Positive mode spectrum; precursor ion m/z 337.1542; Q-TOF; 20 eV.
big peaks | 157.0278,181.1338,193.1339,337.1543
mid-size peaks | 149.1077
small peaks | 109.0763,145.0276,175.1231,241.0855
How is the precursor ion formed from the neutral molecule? [M+H]+. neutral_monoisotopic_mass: 336.1465. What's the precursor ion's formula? C15H22ClN6O+. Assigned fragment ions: 193.1339 C11H17N2O+; 181.1338 C10H17N2O+; 175.1231 C11H15N2+; 157.0278 C5H6ClN4+; 149.1077 C9H13N2+. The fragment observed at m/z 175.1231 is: C11H15N2+. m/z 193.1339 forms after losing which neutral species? C4H5ClN4. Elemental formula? C15H21ClN6O. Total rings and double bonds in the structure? 8. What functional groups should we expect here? pyrazole; pyrimidine; aryl chloride. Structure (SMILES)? CCn1cc(C2OCCCC2CNc2ncnc(N)c2Cl)cn1.
